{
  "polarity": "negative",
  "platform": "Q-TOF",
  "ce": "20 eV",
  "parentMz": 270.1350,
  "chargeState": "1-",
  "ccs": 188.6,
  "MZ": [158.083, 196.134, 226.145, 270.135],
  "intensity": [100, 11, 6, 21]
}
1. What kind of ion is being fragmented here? [M-H]-
2. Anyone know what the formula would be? C13H21NO5
3. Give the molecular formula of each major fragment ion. 226.145 C12H20NO3-; 196.134 C11H18NO2-; 158.083 C7H12NO3-
4. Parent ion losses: CO2 (carbon dioxide) to 226.145
5. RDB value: 4
6. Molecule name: 2-[N-(oxan-4-yl)-2-(oxolan-2-yl)acetamido]acetic acid
7. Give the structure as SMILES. O=C(O)CN(C(=O)CC1CCCO1)C1CCOCC1
